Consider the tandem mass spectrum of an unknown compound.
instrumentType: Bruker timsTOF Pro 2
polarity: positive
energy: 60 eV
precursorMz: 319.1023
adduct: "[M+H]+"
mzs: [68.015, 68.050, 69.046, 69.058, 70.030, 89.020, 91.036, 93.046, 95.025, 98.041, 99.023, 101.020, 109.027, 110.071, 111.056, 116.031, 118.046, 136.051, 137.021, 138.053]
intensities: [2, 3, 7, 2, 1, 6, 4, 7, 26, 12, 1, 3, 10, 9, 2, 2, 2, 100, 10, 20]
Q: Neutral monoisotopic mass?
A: 318.0940
Q: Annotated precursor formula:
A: C12H14F3N4O3+
Q: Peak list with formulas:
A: 138.053 C5H7F3N+; 137.021 C5H4F3O+; 110.071 C5H8N3+; 109.027 C4H4F3+; 91.036 C4H5F2+; 89.020 C4H3F2+; 69.046 C3H5N2+
Q: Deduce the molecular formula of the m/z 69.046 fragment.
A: C3H5N2+
Q: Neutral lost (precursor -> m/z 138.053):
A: C7H7N3O3
Q: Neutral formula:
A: C12H13F3N4O3
Q: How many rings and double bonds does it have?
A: 7
Q: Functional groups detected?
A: carboxylic acid; urea; pyrrolidine; pyrimidine; trifluoromethyl
Q: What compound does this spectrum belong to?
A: (3S,4S)-1-[(2-methylpyrimidin-4-yl)carbamoyl]-4-(trifluoromethyl)pyrrolidine-3-carboxylic acid
Q: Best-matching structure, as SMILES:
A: Cc1nccc(NC(=O)N2CC(C(=O)O)C(C(F)(F)F)C2)n1
